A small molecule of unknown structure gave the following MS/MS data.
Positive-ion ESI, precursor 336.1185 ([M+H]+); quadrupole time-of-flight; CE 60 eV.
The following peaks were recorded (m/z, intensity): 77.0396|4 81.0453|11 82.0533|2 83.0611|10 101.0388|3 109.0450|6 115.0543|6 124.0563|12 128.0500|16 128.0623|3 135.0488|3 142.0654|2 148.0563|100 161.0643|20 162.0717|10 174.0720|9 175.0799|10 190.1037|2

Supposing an [M+H]+ ion, M works out to 336.1185 - 1.0073 = 335.1112 Da.
Formula: C16H18FN3O2S, +2.5 ppm, RDBE 9 (one of 70 candidates at 10 ppm).
Consistent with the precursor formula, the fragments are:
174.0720 C11H9FN+, loss of C5H10N2O2S
162.0717 C10H9FN+, loss of C6H10N2O2S
148.0563 C9H7FN+, loss of C7H12N2O2S
128.0500 C9H6N+, loss of C7H13FN2O2S
124.0563 C7H7FN+, loss of C9H12N2O2S
115.0543 C9H7+, loss of C7H12FN3O2S
83.0611 C4H7N2+, loss of C12H12FNO2S
Conclusion: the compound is c1cc(F)c2c(c1)C1(CCCC1)CN2S(=O)(=O)c1ccnn1C, formula C16H18FN3O2S.
